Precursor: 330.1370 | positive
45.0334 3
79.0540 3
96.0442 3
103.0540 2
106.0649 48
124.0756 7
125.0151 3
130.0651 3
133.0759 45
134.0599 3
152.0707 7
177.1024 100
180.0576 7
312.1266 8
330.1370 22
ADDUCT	[M+H]+
CANDIDATE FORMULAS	C18H20ClN3O (+0.7 ppm), C16H19N5OS (-4.0 ppm), C16H25ClNO2P (-4.3 ppm); 22 CHNOPSFCl formulas within 5 ppm
FORMULA	C18H20ClN3O
PRECURSOR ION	C18H21ClN3O+
FRAGMENTS	312.1266 C18H19ClN3+, 180.0576 C10H11ClN+, 177.1024 C10H13N2O+, 133.0759 C8H9N2+, 106.0649 C7H8N+
NEUTRAL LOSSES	H2O (water) to 312.1266
GROUPS	amide; secondary amine; benzene ring; pyridine; piperazine; aryl chloride
SMILES	c1ccc(C2CNCCN2C(=O)c2ncccc2CC)cc1Cl
INSTRUMENT	Orbitrap ID-X
COLLISION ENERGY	merged NCE 20/30/60
